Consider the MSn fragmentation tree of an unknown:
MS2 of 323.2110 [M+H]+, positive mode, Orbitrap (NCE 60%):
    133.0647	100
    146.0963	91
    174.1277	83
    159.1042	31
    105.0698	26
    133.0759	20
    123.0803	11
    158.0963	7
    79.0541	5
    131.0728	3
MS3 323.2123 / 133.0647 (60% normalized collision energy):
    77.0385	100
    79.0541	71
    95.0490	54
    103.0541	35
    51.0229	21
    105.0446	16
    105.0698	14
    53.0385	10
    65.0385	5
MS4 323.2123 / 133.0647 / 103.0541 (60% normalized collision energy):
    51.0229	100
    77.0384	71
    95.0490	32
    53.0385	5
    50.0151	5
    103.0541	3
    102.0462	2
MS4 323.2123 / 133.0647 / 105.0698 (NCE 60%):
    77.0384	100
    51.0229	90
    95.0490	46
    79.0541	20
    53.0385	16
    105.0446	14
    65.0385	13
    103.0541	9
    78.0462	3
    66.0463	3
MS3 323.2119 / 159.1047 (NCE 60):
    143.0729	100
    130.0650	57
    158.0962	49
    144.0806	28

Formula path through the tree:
C21H27N2O+, minus C12H18N2 gives C9H9O+, minus CH2O gives C8H7+
C21H27N2O+, minus C12H18N2 gives C9H9O+, minus CO gives C8H9+
C21H27N2O+, minus C10H14NO gives C11H13N+
Based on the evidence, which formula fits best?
C21H26N2O
Propose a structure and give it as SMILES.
Cc1ccc(C(=O)NCCc2ccc3c(c2)CCCN3C)cc1C
